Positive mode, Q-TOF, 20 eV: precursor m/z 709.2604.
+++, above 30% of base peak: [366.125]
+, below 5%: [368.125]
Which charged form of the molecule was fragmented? [2M+Na]+. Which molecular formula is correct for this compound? C18H21N3O2S.
